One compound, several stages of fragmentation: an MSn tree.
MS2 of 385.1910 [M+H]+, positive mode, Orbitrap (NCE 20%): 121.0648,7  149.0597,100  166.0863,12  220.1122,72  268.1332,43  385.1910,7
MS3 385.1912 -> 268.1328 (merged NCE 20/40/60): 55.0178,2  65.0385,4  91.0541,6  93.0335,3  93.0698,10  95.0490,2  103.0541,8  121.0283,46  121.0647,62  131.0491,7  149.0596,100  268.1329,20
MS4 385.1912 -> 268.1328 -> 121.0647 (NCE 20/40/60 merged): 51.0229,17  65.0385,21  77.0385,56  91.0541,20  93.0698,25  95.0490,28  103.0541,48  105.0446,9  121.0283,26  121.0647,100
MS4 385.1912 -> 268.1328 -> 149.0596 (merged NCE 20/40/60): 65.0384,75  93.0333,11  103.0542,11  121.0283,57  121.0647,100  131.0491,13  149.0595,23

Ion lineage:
C25H25N2O2+ -(C8H7N)-> C17H18NO2+ -(C9H9NO)-> C8H9O+
C25H25N2O2+ -(C8H7N)-> C17H18NO2+ -(C8H9N)-> C9H9O2+
What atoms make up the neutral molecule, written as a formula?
C25H24N2O2
Report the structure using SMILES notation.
CCOc1ccccc1C(=O)NCC(c1ccccc1)c1c[nH]c2ccccc12
